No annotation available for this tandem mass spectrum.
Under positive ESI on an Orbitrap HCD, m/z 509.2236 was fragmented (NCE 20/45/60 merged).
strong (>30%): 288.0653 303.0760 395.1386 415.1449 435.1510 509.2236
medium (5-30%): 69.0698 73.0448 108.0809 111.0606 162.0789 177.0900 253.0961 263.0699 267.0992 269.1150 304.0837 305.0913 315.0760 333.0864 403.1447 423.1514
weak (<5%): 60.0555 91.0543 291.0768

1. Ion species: [M+H]+
2. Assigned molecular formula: C24H31ClF2N6O2
3. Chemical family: Organoheterocyclic compounds / Benzimidazoles
4. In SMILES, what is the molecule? CC1CN(c2ncc(Cl)c(Nc3ccc4c(c3)n(CCC(C)(C)O)c(=O)n4C)n2)CC(C)C1(F)F
